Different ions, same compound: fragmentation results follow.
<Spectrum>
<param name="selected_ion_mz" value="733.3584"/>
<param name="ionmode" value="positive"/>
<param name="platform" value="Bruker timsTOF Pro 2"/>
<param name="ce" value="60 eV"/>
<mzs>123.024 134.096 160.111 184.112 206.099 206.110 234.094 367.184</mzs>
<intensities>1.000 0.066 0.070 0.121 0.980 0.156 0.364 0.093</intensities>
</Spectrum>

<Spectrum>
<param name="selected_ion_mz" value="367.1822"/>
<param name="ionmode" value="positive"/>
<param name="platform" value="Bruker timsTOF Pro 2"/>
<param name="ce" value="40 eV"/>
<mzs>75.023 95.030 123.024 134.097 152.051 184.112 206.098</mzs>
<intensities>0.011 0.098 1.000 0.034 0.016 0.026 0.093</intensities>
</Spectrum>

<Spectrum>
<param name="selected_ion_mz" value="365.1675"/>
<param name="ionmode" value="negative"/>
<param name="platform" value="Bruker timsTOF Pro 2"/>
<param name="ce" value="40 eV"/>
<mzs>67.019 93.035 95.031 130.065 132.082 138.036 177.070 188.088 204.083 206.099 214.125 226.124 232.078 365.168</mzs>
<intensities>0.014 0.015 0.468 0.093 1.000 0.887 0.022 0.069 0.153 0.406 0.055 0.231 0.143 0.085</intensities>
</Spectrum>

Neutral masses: 366.1756 from 733.3584 as [2M+H]+, 366.1749 from 367.1822 as [M+H]+, 366.1748 from 365.1675 as [M-H]-.
{"formula": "C22H23FN2O2", "fragments": "from the [M+H]+ precursor, 206.098 C12H13FNO+, 134.097 C9H12N+, 123.024 C7H4FO+, 95.030 C6H4F+", "smiles": "O=C(Nc1ccc2c(c1)CCC2)C1CCN(C(=O)c2ccc(F)cc2)CC1"}
